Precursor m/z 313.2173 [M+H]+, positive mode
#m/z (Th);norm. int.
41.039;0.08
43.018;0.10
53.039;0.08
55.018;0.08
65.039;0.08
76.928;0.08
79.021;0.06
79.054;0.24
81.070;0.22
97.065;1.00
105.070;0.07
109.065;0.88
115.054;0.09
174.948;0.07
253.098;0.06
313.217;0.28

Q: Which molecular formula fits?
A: C21H28O2
Q: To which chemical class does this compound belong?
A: Lipids and lipid-like molecules > Steroids and steroid derivatives > Oxosteroids
Q: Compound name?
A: 16-Dehydroprogesterone
Q: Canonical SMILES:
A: CC(=O)C1=CCC2C3CCC4=CC(=O)CCC4(C)C3CCC12C
Q: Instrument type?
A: Orbitrap ID-X, MSn scans merged into one pseudo-MS2
Q: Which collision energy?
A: merged NCE 20/30/40/60
